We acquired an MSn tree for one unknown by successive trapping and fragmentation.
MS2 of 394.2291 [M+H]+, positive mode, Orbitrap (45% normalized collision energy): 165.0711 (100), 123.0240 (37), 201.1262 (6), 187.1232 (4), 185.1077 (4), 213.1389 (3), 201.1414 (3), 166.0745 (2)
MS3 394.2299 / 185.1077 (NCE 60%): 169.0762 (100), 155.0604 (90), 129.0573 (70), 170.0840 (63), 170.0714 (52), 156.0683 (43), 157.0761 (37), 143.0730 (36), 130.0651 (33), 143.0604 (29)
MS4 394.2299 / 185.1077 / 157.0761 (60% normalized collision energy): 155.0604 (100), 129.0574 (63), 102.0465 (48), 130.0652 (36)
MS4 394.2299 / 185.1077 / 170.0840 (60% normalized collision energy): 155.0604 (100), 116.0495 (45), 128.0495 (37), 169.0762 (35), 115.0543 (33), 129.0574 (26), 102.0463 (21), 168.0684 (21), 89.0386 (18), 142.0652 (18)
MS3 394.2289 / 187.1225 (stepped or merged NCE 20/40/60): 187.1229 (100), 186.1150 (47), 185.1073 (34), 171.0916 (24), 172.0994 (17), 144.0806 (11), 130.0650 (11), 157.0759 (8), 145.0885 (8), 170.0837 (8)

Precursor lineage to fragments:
C24H29FN3O+, minus C12H16FNO gives C12H13N2+, minus C2H4 gives C10H9N2+
C24H29FN3O+, minus C12H16FNO gives C12H13N2+, minus CH3 gives C11H10N2+
C24H29FN3O+, minus C12H14FNO gives C12H15N2+
Q: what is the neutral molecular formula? C24H28FN3O
Inferred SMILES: C(CC(=O)c1ccc(F)cc1)CN1CCC2C(C1)c1cccc3c1N2CCN3C
Give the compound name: lumateperone
